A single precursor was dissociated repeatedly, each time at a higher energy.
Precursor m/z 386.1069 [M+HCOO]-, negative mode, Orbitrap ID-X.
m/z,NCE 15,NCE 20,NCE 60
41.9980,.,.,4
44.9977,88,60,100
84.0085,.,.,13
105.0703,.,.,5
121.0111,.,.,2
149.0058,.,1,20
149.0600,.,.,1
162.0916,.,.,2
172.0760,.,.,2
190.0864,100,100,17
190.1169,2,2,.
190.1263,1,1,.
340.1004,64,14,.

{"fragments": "340.1004 C19H18NO3S-; 190.0864 C11H12NO2-; 149.0058 C8H5OS-; 84.0085 C3H2NO2-", "formula": "C19H19NO3S", "smiles": "Cc1ccc(C(=O)NCC(O)c2cc(-c3ccco3)cs2)c(C)c1"}
